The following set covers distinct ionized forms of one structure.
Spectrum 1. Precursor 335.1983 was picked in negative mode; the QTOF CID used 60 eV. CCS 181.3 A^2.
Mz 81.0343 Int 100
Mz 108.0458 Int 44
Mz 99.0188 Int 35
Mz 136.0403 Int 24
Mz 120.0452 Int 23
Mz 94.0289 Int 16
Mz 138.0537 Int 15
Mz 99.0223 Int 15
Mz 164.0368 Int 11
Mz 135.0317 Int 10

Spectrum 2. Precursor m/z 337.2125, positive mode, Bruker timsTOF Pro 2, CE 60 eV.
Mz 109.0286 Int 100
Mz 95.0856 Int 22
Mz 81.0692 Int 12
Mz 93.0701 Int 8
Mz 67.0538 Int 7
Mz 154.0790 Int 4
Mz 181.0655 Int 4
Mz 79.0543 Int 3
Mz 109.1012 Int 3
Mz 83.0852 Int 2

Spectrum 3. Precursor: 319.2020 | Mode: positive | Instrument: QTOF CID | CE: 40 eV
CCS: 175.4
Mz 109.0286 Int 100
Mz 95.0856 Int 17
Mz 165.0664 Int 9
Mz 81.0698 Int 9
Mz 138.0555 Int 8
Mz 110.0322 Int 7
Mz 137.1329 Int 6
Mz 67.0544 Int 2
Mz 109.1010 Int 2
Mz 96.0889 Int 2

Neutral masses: 336.2056 from 335.1983 as [M-H]-; 336.2052 from 337.2125 as [M+H]+; 336.2053 from 319.2020 as [M+H-H2O]+.
Which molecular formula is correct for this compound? C18H28N2O4. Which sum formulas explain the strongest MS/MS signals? from the [M-H]- precursor, 136.0403 C7H6NO2-, 120.0452 C7H6NO-, 108.0458 C6H6NO-, 99.0188 C3H3N2O2-, 81.0343 C5H5O-. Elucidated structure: Cc1occc1C(=O)NCC(=O)NC1(CO)CC(C)CC(C)(C)C1.
